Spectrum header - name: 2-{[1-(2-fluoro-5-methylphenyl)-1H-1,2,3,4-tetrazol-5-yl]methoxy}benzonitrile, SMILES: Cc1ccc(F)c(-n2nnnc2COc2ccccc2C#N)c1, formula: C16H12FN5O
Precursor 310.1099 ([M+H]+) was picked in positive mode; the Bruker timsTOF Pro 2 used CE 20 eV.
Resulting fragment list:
104.0501 ... 4, 124.0569 ... 13,
132.0454 ... 53 "C8H6NO+", 149.0637 ... 17,
150.0611 ... 3, 163.0677 ... 35,
164.0753 ... 100, 267.0938 ... 90,
282.1045 ... 4, 310.1108 ... 9 "C16H13FN5O+"
